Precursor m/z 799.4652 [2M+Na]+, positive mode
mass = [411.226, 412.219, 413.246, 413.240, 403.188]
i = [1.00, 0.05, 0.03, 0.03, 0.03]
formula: C22H32N2O4
instrument: Bruker timsTOF Pro 2
collision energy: 20/40/60 eV combined
